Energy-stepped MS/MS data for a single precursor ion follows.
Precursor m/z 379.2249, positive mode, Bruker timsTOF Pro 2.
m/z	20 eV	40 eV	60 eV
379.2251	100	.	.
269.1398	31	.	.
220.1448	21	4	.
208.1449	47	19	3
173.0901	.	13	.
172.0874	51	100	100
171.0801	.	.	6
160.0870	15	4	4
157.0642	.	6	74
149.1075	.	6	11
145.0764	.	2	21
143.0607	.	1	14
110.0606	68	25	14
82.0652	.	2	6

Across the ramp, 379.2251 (C21H27N6O+) is the base peak at the low end and 172.0874 (C10H10N3+) at the high end.
Question: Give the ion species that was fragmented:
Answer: [M+H]+
Question: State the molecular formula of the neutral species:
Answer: C21H26N6O
Question: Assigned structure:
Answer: c1(C)nn(C)c(C)c1C1C(CNc2ncnc3c(C)cccc23)CC(=O)N1C
